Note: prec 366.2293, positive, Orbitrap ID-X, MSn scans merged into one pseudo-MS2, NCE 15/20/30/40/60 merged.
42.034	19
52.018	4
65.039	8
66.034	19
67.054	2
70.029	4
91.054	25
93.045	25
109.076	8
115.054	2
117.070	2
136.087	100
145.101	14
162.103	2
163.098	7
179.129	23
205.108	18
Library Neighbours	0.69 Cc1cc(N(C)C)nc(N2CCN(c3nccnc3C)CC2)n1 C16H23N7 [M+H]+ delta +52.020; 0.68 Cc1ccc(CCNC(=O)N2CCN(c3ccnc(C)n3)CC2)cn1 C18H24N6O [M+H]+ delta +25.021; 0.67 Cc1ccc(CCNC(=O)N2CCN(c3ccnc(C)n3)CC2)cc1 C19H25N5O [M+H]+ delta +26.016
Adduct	[M+H]+
Neutral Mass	365.2216
Formula	C21H27N5O
Precursor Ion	C21H28N5O+
Fragments	205.108 C10H13N4O+; 179.129 C9H15N4+; 145.101 C11H13+; 136.087 C7H10N3+; 93.045 C5H5N2+; 91.054 C7H7+; 66.034 C4H4N+; 42.034 C2H4N+
Smiles	C=CCCC(NC(=O)N1CCN(c2nccnc2C)CC1)c1ccccc1
